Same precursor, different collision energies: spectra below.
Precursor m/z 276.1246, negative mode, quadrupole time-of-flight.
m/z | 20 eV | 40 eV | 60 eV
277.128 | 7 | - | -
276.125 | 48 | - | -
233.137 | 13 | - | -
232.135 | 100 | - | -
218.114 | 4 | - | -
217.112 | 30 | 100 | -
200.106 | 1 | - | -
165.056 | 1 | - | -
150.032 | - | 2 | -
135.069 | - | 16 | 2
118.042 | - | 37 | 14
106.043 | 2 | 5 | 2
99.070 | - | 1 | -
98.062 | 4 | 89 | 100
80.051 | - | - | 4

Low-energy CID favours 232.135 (C14H18NO2-), whereas high-energy CID favours 98.062 (C5H8NO-).
How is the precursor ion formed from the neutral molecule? [M-H]-
Peak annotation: 232.135 C14H18NO2-, 217.112 C13H15NO2-, 135.069 C8H9NO-, 118.042 C8H6O-, 98.062 C5H8NO-
What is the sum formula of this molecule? C15H19NO4
Translate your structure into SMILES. O(C)c1cc(C(=O)O)ccc1CCNC(=O)C1CCC1
Proposed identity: 4-[2-(cyclobutylformamido)ethyl]-3-methoxybenzoic acid
